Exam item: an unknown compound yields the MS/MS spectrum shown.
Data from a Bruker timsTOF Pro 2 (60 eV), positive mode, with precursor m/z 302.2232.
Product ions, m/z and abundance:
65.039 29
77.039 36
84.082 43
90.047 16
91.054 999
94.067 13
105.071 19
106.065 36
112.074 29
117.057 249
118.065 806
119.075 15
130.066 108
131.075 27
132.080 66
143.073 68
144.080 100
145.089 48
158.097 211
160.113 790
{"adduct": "[M+H]+", "formula": "C18H27N3O", "groups": "amide, secondary amine, aniline nitrogen, benzene ring, piperidine, pyrrolidine", "smiles": "O=C(C1CCNCC1)N(C)Cc1ccccc1N1CCCC1"}
